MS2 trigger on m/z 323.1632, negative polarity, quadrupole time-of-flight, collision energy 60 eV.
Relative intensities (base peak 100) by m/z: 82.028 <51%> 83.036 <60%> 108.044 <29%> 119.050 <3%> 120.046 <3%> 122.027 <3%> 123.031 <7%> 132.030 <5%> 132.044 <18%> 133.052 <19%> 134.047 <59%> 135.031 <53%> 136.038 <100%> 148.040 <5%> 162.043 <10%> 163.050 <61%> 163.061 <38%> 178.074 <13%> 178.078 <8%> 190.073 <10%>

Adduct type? [M-H]-
Which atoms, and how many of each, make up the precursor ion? C17H19N6O-
What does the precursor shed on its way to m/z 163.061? C10H12N2
Molecular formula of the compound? C17H20N6O
Which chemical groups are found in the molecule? methoxy, aniline nitrogen, benzene ring, pyrimidine
Translate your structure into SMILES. c12ncnn1c(NCC1CCc3ccccc3N1)cc(COC)n2
Proposed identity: 5-(methoxymethyl)-N-[(1,2,3,4-tetrahydroquinolin-2-yl)methyl]-[1,2,4]triazolo[1,5-a]pyrimidin-7-amine
